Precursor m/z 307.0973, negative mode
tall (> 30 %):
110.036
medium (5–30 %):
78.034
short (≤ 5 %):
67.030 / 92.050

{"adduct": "[M+Cl]-", "formula": "C14H16N4O2", "fragments": "110.036 C4H4N3O-, 78.034 C5H4N-", "groups": "amide, pyridine, pyrazole", "smiles": "O=C(NC1CCCOC1c1ccncc1)c1cc[nH]n1", "instrument": "Bruker timsTOF Pro 2", "collision_energy": "40 eV", "ccs": "168.5"}
